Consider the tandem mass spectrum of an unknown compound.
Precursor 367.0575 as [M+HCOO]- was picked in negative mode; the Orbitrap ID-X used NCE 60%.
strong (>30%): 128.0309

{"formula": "C15H12F2N2O2S", "smiles": "Fc1cc(F)cc(NC(=S)NCc2ccc3c(c2)OCO3)c1"}
